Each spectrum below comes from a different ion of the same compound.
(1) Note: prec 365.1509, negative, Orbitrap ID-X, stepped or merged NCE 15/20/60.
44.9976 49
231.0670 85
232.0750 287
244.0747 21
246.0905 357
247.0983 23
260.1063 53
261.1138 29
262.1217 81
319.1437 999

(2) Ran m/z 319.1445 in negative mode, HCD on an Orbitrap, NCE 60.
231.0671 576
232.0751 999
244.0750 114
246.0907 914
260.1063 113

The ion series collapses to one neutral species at 320.1527 from 365.1509 as [M+HCOO]-; 320.1518 from 319.1445 as [M-H]-.
formula	C20H20N2O2
fragments	from the [M-H]- precursor, 260.1063 C18H14NO-; 246.0907 C17H12NO-; 244.0750 C17H10NO-; 232.0751 C16H10NO-; 231.0671 C16H9NO-
smiles	COc1cccc(-c2[nH]c3ccccc3c2C2CCC(=O)N2C)c1
